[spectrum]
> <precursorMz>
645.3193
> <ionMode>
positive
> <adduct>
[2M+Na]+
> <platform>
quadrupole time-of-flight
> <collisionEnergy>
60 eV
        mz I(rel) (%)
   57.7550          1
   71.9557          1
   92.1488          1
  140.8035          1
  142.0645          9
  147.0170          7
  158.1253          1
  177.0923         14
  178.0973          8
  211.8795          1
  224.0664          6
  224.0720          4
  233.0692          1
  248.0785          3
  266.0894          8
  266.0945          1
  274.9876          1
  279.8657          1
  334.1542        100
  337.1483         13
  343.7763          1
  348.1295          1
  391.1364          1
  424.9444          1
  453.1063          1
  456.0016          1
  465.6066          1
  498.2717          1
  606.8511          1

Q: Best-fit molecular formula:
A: C15H22FN3O3
Q: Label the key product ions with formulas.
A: 334.1542 C15H22FN3NaO3+; 178.0973 C9H12N3O+; 147.0170 C5H4N2NaO2+
Q: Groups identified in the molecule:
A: amide, alcohol, pyrrolidine
Q: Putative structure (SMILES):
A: O=C(CCc1nc(C2CCCC2)no1)N1CC(F)CC1CO
